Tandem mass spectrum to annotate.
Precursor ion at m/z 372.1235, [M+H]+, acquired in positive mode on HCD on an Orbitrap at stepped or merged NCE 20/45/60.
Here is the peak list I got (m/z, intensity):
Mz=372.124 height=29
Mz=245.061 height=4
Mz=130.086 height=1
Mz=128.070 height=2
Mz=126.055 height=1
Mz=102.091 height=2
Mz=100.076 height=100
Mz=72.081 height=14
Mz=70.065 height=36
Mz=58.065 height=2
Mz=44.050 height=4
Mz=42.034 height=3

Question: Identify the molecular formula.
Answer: C17H23Cl2N3O2
Question: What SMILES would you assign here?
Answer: CN1CCOC(C(=O)N2CCCN(c3ccc(Cl)c(Cl)c3)CC2)C1
